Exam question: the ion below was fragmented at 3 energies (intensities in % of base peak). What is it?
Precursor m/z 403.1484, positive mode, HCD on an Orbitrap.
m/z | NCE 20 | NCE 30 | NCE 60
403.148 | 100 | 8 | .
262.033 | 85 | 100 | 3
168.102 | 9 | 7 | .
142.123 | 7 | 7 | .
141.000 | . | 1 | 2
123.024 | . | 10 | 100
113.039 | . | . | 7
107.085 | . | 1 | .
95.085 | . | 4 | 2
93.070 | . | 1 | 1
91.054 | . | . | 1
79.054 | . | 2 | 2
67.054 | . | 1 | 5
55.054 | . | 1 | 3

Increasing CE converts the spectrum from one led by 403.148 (C21H24FN2O3S+) to one led by 123.024 (C7H4FO+).
adduct: [M+H]+
fragments: 262.033 C13H9FNO2S+, 123.024 C7H4FO+
formula: C21H23FN2O3S
smiles: Cc1cc(NC(=O)c2cccc(F)c2)sc1C(=O)N1CC(C2CCOCC2)C1
